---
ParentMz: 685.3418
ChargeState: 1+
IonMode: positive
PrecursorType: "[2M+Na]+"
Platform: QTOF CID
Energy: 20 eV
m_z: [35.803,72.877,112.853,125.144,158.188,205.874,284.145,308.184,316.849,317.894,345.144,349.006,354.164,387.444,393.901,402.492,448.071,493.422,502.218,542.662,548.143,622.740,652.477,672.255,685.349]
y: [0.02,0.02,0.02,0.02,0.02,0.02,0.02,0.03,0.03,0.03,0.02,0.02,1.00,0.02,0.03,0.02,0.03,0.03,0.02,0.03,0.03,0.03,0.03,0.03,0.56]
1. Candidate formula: C15H21N7O2
2. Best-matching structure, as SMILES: Cc1n[nH]c(C)c1C1COCCN1C(=O)c1nc2n(n1)CCCN2
